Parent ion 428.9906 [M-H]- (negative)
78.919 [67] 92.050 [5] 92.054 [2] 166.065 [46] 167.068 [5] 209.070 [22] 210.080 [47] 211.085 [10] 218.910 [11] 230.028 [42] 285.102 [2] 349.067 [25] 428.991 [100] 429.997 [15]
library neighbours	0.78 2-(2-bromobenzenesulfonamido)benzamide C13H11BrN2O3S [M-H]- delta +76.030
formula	C19H15BrN2O3S
diagnostic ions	78.919 = bromide
smiles	c1cccc(NC(=O)c2ccccc2NS(=O)(=O)c2ccccc2Br)c1
name	2-(2-bromobenzenesulfonamido)-N-phenylbenzamide
instrument	Bruker timsTOF Pro 2
collision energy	40 eV
ccs	183.7
